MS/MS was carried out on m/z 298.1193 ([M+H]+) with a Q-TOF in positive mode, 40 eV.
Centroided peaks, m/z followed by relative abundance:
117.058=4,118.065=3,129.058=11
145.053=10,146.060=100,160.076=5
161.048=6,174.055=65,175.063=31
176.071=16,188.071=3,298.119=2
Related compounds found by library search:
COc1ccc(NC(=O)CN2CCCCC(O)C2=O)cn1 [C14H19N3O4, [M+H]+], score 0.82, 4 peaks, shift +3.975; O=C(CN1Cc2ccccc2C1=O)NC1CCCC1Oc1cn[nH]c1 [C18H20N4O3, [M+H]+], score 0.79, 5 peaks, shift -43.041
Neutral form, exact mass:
297.1113
Which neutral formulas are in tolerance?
C16H15N3O3 (+2.3 ppm), C8H16F5N3O3 (+2.8 ppm), C15H20ClNO3 (-3.9 ppm), C13H19ClF3NO (+4.4 ppm); 32 CHNOPSFCl formulas within 10 ppm
Neutral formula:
C16H15N3O3
Identify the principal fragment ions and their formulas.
176.071 C10H10NO2+; 175.063 C10H9NO2+; 174.055 C10H8NO2+; 161.048 C9H7NO2+; 160.076 C10H10NO+; 146.060 C9H8NO+; 145.053 C9H7NO+; 129.058 C9H7N+
Inferred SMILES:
COc1cc2ccncc2cc1OCc1noc(C2CC2)n1
